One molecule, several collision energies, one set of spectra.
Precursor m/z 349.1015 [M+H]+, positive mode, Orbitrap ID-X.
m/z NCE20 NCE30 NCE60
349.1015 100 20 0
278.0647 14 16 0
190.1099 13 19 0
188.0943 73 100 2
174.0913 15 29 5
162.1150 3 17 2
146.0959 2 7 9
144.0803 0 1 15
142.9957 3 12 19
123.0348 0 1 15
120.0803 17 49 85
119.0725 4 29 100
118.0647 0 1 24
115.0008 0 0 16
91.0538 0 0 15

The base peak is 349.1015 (C17H18FN2O3S+) when the collision energy is low and 119.0725 (C8H9N+) when it is high.
{"fragments": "190.1099 C11H14N2O+, 188.0943 C11H12N2O+, 174.0913 C11H12NO+, 162.1150 C10H14N2+, 144.0803 C10H10N+, 142.9957 C6H4FOS+, 120.0803 C8H10N+, 119.0725 C8H9N+", "formula": "C17H17FN2O3S", "name": "3-FLUORO-N-[1-(4-METHYLPHENYL)-2-OXOPYRROLIDIN-3-YL]BENZENE-1-SULFONAMIDE", "smiles": "Cc1ccc(N2CCC(NS(=O)(=O)c3cccc(F)c3)C2=O)cc1"}
